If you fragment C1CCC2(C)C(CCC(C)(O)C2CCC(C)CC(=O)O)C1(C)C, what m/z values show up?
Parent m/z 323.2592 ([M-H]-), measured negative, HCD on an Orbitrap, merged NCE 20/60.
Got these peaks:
Big peaks (above 30% of base peak) at m/z 323.257.
Mid-size peaks (5-30%) at m/z 57.034,127.113,263.237.
Small peaks (below 5%) at m/z 69.034,247.206.
